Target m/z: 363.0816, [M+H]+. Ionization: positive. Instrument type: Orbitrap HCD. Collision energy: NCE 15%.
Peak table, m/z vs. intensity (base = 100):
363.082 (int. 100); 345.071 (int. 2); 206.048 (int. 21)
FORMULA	C17H13ClF2N4O
SMILES	O=C(NCCc1nc(-c2ccc(Cl)cc2)n[nH]1)c1cc(F)cc(F)c1
